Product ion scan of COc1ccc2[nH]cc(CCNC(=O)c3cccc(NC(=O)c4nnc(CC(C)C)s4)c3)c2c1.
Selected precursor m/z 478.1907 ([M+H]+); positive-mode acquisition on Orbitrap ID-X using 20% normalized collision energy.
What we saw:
174.0912=100 C11H12NO+; 288.0801=12 C14H14N3O2S+; 478.1894=12 C25H28N5O3S+; 461.1630=8 C25H25N4O3S+; 336.1336=2 C19H18N3O3+
